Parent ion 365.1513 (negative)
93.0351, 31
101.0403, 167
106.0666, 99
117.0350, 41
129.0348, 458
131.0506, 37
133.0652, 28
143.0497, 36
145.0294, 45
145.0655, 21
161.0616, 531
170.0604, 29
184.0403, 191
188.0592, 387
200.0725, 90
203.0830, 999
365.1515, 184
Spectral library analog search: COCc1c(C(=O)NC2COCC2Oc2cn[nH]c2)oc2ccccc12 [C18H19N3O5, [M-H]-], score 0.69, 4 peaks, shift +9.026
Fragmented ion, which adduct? [M-H]-
Formula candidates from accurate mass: C21H22N2O4 (+1.7 ppm), C20H27ClO4 (-3.3 ppm), C9H22F4N8OS (+3.4 ppm), C18H23F5O2 (-8.9 ppm), C11H26N8O2S2 (-9.4 ppm); 80 CHNOPSFCl formulas within 10 ppm
Suggest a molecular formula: C21H22N2O4
Fragmentation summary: 203.0830 C11H11N2O2-, 188.0592 C10H8N2O2-, 184.0403 C11H6NO2-, 161.0616 C10H9O2-, 129.0348 C9H5O-
Suggested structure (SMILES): COCc1c(C(=O)N(C)CC(=O)Nc2ccc(C)cc2)oc2ccccc12
Instrument: Bruker timsTOF Pro 2
Which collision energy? 20/40/60 eV combined
Collision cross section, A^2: 192.7
